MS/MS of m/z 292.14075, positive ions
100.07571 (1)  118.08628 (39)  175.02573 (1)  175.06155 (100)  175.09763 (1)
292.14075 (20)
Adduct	[M+H]+
Formula	C13H17N5O3
Fragments	175.06155 C8H7N4O+, 118.08628 C5H12NO2+
Name	(2S,4S)-4-hydroxy-2-(hydroxymethyl)-N-{2-methyl-[1,2,4]triazolo[1,5-a]pyridin-6-yl}pyrrolidine-1-carboxamide
Smiles	Cc1nc2ccc(NC(=O)N3CC(O)CC3CO)cn2n1
Instrument	Orbitrap ID-X
Collision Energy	20% (normalized)
